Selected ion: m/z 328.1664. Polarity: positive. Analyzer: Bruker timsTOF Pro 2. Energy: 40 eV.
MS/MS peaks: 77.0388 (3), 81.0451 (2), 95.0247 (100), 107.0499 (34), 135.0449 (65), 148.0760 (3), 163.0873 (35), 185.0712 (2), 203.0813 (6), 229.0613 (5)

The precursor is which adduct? [M+H]+. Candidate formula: C18H21N3O3. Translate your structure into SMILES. C1CCC(n2ccc(C(=O)N(C)Cc3ccc(C(=O)O)cc3)n2)C1.
